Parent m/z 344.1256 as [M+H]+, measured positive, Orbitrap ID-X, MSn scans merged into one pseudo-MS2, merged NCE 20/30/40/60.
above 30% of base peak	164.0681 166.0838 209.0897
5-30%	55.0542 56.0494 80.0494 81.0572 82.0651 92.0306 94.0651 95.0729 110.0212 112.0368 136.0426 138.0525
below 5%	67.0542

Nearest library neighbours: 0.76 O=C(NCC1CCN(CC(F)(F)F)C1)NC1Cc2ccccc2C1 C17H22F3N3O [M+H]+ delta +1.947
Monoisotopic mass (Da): 343.1177
Deduce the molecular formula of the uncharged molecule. C12H20F3N3O3S
Identify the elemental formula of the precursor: C12H21F3N3O3S+
What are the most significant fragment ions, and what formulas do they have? 209.0897 C8H12F3N2O+, 166.0838 C7H11F3N+, 164.0681 C7H9F3N+, 136.0426 C4H10NO2S+, 110.0212 C3H3F3N+, 94.0651 C6H8N+, 80.0494 C5H6N+, 55.0542 C4H7+
What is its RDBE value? 3
Contained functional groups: sulfone; tertiary amine; urea; pyrrolidine; trifluoromethyl
Top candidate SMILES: O=C(NCC1CCN(CC(F)(F)F)C1)N1CCS(=O)(=O)CC1
